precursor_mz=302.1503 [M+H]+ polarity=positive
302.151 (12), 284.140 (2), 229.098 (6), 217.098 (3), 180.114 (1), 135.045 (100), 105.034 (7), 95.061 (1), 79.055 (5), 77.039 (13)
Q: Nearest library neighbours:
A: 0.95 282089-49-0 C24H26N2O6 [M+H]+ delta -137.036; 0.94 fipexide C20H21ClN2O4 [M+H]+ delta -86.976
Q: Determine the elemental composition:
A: C16H19N3O3
Q: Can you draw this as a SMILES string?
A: Cn1nccc1C1OCCC1NCc1cccc2c1OCO2
Q: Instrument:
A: Bruker timsTOF Pro 2
Q: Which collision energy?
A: 20/40/60 eV combined
Q: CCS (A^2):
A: 170.2
